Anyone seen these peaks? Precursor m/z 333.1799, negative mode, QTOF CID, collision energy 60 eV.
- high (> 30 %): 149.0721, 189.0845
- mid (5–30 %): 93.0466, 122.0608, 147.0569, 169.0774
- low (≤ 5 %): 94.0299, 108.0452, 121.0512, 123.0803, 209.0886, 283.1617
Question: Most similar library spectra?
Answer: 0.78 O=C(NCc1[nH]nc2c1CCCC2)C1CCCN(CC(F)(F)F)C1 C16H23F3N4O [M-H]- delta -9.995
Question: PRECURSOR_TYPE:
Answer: [M-H]-
Question: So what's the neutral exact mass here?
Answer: 334.1868
Question: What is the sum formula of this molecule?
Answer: C16H25F3N2O2
Question: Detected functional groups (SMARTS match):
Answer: amide, alcohol, tertiary amine, piperidine, trifluoromethyl
Question: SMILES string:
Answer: O=C(NC1C2CCC(C2)C1CO)C1CCN(CC(F)(F)F)CC1
